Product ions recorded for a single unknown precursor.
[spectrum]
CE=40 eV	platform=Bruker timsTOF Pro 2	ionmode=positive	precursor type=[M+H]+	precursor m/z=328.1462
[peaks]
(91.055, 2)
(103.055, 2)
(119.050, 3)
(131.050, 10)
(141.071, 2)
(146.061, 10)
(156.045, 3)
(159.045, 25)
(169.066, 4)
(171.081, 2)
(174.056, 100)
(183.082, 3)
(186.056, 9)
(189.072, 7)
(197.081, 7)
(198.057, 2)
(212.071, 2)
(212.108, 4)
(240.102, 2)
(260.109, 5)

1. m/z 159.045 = C10H7O2+
2. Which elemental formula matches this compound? C18H18FN3O2
3. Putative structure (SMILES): O=C(NCC1(CF)CC1)c1oc2ccccc2c1Cn1cccn1
